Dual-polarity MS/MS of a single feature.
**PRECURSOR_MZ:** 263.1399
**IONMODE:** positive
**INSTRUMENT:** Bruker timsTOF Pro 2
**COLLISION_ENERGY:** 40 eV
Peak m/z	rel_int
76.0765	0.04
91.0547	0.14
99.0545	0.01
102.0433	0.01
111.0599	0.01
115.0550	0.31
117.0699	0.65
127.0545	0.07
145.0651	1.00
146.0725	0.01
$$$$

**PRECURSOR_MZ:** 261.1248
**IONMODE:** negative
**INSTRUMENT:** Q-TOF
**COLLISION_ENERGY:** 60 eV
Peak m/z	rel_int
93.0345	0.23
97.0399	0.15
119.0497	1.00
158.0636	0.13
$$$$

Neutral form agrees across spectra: 262.1326 from 263.1399 as [M+H]+; 262.1321 from 261.1248 as [M-H]-.
- Formula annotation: C14H18N2O3
- Formula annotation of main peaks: from the [M-H]- precursor, 119.0497 C8H7O-; 97.0399 C4H5N2O-
- Which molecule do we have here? 1-[1-(1-benzofuran-2-yl)ethyl]-3-(1-hydroxypropan-2-yl)urea
- SMILES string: CC(CO)NC(=O)NC(C)c1cc2ccccc2o1
